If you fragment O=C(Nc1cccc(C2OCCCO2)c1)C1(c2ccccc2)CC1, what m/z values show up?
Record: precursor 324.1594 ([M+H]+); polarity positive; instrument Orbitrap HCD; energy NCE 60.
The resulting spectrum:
Product m/z  abundance (%)  Ion
59.0490  2  C3H7O+
91.0539  39  C7H7+
92.0492  3  C6H6N+
105.0332  9  C7H5O+
110.0597  3  C6H8NO+
115.0540  13  C9H7+
117.0696  100  C9H9+
120.0441  15  C7H6NO+
123.0438  5  C7H7O2+
132.0805  4  C9H10N+
148.0390  12  C8H6NO2+
160.0755  5  C10H10NO+
210.1277  2  C15H16N+
238.1226  11  C16H16NO+
